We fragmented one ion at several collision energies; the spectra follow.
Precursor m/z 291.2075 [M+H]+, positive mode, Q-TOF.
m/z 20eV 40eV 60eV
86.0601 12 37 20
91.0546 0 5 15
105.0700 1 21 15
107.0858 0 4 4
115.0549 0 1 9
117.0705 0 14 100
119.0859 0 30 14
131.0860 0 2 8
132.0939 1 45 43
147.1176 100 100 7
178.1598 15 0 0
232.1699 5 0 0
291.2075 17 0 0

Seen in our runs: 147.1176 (C11H15+) tops the low-energy scan, 117.0705 (C9H9+) tops the high-energy scan.
fragments: 178.1598 C12H20N+, 147.1176 C11H15+, 132.0939 C10H12+, 119.0859 C9H11+, 117.0705 C9H9+, 105.0700 C8H9+, 91.0546 C7H7+, 86.0601 C4H8NO+
formula: C17H26N2O2
smiles: CN(Cc1ccc(C(C)(C)C)cc1)C(=O)C1COCCN1
